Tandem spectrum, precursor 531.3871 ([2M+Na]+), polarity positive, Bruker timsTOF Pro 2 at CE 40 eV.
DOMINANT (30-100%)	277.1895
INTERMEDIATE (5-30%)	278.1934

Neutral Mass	254.1994
Formula	C14H26N2O2
